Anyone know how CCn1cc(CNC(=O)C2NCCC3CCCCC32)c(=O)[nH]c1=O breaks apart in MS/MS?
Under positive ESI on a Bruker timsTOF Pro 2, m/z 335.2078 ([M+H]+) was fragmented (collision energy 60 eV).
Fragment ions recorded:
up to 5%: 67.0555 [C5H7+] 79.0554 [C6H7+]. 5 to 30%: 81.0710 [C6H9+] 110.0608 [C6H8NO+]. over 30%: 109.1022 [C8H13+] 138.1286 [C9H16N+].
CCS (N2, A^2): 182.6
